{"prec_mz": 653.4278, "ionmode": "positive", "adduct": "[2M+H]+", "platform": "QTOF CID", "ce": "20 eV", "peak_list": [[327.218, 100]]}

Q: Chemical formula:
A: C19H26N4O
Q: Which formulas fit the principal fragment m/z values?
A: 327.218 C19H27N4O+
